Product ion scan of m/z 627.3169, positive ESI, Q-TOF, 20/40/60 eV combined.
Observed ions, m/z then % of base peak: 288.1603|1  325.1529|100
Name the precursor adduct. [2M+Na]+. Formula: C17H22N2O3. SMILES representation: Cc1ccc(-c2cnc(CCC(=O)N(C)C(C)CO)o2)cc1.
